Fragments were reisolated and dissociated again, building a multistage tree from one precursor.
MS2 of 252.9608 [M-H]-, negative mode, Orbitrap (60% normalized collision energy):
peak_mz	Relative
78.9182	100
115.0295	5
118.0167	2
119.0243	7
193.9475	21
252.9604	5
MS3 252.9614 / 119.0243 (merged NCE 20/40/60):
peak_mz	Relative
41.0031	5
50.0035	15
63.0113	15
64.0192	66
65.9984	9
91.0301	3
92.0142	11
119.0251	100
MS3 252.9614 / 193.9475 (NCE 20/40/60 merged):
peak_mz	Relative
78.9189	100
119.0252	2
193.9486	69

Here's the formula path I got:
C9H6BrN2O2-, minus C2H3O2 gives C7H3BrN2-
Q: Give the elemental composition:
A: C9H7BrN2O2
Q: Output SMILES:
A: COC(=O)c1cc(Br)c2cn[nH]c2c1
